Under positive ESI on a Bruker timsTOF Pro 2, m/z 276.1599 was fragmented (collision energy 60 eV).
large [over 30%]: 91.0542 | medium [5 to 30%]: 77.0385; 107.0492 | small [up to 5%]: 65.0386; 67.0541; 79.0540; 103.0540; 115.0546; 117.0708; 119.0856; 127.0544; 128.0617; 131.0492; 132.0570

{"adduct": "[M+H]+", "neutral_mass": "275.1521", "formula": "C16H21NO3", "smiles": "CC(NC(=O)C1(O)CCCC1)C1COc2ccccc21", "name": "N-[1-(2,3-dihydro-1-benzofuran-3-yl)ethyl]-1-hydroxycyclopentane-1-carboxamide"}
